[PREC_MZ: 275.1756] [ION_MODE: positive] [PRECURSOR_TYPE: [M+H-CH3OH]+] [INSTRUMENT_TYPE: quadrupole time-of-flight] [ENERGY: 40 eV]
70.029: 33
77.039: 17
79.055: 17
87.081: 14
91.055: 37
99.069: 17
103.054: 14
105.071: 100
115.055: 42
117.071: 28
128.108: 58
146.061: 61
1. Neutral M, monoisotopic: 306.1943
2. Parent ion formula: C16H23N2O2+
3. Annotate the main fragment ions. 146.061 C9H8NO+, 128.108 C7H14NO+, 115.055 C9H7+, 105.071 C8H9+, 91.055 C7H7+
4. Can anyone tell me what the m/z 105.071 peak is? C8H9+
5. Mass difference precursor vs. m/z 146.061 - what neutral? C7H15NO
6. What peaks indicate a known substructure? 91.055 = benzyl/tropylium; 77.039 = phenyl
7. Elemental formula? C17H26N2O3
8. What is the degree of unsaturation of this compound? 6
9. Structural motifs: methoxy, urea, benzene ring, morpholine
10. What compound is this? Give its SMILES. CCC1(C)CN(C(=O)NCc2cccc(COC)c2)CCO1
11. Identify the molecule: 2-ethyl-N-{[3-(methoxymethyl)phenyl]methyl}-2-methylmorpholine-4-carboxamide
